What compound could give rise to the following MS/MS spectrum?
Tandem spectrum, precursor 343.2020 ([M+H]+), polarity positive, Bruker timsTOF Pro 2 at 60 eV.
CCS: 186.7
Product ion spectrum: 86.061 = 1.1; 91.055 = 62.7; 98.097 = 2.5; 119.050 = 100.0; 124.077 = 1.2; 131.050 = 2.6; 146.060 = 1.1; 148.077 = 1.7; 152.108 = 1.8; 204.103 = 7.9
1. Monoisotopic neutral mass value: 342.1943
2. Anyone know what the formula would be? C20H26N2O3
3. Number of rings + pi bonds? 9
4. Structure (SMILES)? O=C(NCCCN(C(=O)C1CCC1)C1CC1)C1COc2ccccc21
